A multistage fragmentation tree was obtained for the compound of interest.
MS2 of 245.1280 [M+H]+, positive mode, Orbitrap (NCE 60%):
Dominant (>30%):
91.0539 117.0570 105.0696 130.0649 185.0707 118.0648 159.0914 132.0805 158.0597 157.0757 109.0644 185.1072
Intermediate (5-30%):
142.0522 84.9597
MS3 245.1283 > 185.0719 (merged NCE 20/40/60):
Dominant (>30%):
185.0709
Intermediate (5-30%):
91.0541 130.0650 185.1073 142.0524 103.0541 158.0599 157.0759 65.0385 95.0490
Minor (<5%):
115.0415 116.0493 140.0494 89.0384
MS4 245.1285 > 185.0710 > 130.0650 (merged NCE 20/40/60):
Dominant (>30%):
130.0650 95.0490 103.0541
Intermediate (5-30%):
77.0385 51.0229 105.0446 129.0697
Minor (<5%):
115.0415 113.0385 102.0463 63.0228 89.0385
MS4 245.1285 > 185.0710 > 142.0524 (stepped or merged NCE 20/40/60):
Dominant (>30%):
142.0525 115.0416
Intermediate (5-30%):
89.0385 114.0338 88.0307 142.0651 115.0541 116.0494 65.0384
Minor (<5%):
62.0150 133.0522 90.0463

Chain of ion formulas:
C14H17N2O2+ -(C3H8O)-> C11H9N2O+ -(C2HNO)-> C9H8N+
C14H17N2O2+ -(C3H8O)-> C11H9N2O+ -(C2H3O)-> C9H6N2+
Question: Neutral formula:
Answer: C14H16N2O2
Question: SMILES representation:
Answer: Cc1ccc(-n2ncc(C(=O)O)c2C(C)C)cc1
Question: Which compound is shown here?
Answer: 1-(4-methylphenyl)-5-(propan-2-yl)-1H-pyrazole-4-carboxylic acid
